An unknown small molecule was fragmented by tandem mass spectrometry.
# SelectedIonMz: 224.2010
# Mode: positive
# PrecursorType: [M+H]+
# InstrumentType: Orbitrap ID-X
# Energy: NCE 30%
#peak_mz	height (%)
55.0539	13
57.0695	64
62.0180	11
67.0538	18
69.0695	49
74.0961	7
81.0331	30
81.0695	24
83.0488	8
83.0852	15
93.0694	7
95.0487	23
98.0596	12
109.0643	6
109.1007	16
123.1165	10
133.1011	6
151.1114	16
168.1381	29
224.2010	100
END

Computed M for [M+H]+: 224.2010 - 1.0073 = 223.1937
A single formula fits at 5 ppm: C14H25NO (+0.5 ppm; RDBE 3).
Given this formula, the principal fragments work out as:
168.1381 C10H18NO+, loss of butene (C4H8)
81.0695 C6H9+, loss of C8H17NO
81.0331 C5H5O+, loss of C9H21N
69.0695 C5H9+, loss of C9H17NO
57.0695 C4H9+, loss of C10H17NO; butyl cation
Cleavage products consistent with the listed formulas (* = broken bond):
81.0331 *C=CC=CC(*)=O
69.0695 *CCCCC
Pathway, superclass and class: Fatty acids > Fatty amides
Source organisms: Piper longum, Zanthoxylum gilletii and others
Verdict: Pellitorine, formula C14H25NO, SMILES CCCCCC=CC=CC(=O)NCC(C)C.
